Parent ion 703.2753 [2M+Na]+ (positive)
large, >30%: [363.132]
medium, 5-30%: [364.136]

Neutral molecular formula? C19H20N2O4. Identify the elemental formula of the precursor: C38H40N4NaO8+. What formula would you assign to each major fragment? 363.132 C19H20N2NaO4+. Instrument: Bruker timsTOF Pro 2. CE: 20 eV. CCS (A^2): 264.9.
